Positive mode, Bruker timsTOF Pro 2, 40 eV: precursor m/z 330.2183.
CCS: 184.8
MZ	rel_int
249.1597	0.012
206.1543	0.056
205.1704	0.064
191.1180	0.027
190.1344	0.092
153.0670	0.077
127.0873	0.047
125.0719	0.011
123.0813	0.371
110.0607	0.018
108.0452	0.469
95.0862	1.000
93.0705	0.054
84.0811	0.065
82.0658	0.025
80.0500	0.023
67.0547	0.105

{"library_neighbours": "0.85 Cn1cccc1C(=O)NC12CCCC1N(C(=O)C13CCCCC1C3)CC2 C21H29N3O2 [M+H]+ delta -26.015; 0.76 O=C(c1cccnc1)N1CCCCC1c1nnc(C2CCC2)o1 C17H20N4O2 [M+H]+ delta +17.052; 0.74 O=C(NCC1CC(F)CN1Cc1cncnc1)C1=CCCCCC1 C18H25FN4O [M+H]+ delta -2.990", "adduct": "[M+H]+", "neutral_mass": "329.2103", "candidate_formulas": "C12H27N9S (0.0 ppm), C19H27N3O2 (+2.1 ppm), C9H25F2N9O2 (+3.3 ppm), C16H31N3O2S (-8.1 ppm); 19 CHNOPSFCl formulas within 10 ppm", "formula": "C19H27N3O2", "precursor_ion": "C19H28N3O2+", "smiles": "Cn1cccc1C(=O)NCC1CCCN1C(=O)C12CCCCC1C2"}
